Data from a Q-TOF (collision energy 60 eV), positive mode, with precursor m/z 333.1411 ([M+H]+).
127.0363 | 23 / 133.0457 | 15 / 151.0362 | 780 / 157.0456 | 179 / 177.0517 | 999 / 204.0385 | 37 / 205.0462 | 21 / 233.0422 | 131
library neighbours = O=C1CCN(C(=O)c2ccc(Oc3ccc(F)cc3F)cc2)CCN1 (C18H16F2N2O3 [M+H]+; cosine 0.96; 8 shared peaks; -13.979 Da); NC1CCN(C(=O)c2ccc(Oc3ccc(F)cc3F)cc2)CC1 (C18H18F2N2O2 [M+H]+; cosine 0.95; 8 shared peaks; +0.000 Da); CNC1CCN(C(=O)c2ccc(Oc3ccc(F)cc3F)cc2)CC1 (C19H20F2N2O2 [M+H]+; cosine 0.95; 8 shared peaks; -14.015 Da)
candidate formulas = C12H26ClFN2O3S (+0.5 ppm), C18H18F2N2O2 (+0.6 ppm), C13H16N8O3 (-2.1 ppm), C13H27ClFO4P (+5.6 ppm), C24H16N2 (+7.5 ppm); 62 CHNOPSFCl formulas within 10 ppm
formula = C18H18F2N2O2
fragments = 233.0422 C13H7F2O2+; 204.0385 C12H6F2O+; 177.0517 C11H7F2+
groups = amide; secondary amine; benzene ring; aryl fluoride
smiles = O=C(c1ccc(Oc2ccc(F)cc2F)cc1)N1CCCNCC1
